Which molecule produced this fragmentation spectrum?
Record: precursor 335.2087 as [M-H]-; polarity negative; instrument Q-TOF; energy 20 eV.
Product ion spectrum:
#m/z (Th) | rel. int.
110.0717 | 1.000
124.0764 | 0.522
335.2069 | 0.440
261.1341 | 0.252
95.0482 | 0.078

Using [M-H]-, the arithmetic 335.2087 + 1.0073 gives 336.2160 Da for M.
Of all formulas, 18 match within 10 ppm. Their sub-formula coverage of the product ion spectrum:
C17H28N4O3 -0.5 ppm, 100%
C13H24N10O +7.5 ppm, 100%
C13H32N6S2 +8.9 ppm, 100%
Peak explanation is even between C17H28N4O3 and C13H24N10O. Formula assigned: C17H28N4O3 (-0.5 ppm, RDBE 6).
Given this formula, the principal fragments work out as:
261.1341 C13H17N4O2-, loss of C4H10O
124.0764 C7H10NO-, loss of C10H17N3O2
110.0717 C5H8N3-, loss of C12H19NO3
Proposed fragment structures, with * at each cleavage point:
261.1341 *C(=O)C1CCC(C)N(C(=O)Nc2cc(C)nn2C)C1
110.0717 *Nc1cc(C)nn1C
This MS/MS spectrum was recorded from Cc1cc(NC(=O)N2CC(C(=O)OC(C)(C)C)CCC2C)n(C)n1, which has the formula C17H28N4O3.
Record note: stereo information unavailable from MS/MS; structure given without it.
